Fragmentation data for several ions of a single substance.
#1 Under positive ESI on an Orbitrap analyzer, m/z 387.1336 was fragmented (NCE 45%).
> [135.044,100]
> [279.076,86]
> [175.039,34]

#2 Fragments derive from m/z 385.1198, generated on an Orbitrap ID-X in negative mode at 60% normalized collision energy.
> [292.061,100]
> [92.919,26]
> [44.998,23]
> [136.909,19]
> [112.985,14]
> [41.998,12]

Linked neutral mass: 386.1263 from 387.1336 as [M+H]+, 386.1271 from 385.1198 as [M-H]-
{"formula": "C23H18N2O4", "fragments": "from the [M+H]+ precursor, 279.076 C16H11N2O3+, 135.044 C8H7O2+", "class": "Organic oxygen compounds > Organooxygen compounds", "smiles": "COc1ccc(C(=O)c2oc3cc(NC(=O)c4ccncc4)ccc3c2C)cc1"}
